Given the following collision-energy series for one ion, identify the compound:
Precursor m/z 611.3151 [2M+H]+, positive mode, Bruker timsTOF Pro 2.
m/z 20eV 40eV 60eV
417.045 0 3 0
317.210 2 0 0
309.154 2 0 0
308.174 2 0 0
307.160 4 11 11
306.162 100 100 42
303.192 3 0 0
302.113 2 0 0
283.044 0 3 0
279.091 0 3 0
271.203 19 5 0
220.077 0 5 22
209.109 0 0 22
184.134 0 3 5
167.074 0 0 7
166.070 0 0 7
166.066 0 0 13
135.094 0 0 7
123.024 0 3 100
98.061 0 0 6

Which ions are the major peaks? 166.066 C9H9FNO+; 123.024 C7H4FO+. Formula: C16H20FN3O2. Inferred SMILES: c1ccc(F)cc1C(=O)N1CCN(CC2CCC(=O)N2)CC1.
